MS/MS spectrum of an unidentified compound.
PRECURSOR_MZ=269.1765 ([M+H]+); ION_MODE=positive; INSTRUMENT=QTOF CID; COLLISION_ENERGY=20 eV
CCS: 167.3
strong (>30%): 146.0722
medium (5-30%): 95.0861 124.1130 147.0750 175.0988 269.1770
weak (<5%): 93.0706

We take [M+H]+, so the intact neutral weighs 269.1765 - 1.0073 = 268.1692 Da.
The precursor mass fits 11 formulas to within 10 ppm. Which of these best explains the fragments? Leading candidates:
C16H20N4 +1.6 ppm, 96%
C13H21FN4O -2.7 ppm, 20%
C15H25ClN2 -5.2 ppm, 20%
We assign C16H20N4, which fits the MS/MS peaks best (+1.6 ppm; RDBE = 9).
My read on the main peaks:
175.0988 C9H11N4+, loss of C7H10
146.0722 C8H8N3+, loss of C8H13N
124.1130 C8H14N+, loss of C8H7N3
95.0861 C7H11+, loss of C9H10N4
Likely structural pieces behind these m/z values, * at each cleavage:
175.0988 *NCc1nncn1-c1ccccc1
146.0722 *c1nncn1-c1ccccc1
124.1130 *CNC1CCC12CCC2
95.0861 *C1CCC12CCC2
We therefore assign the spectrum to c1ccc(-n2cnnc2CNC2CCC23CCC3)cc1, a compound of formula C16H20N4.
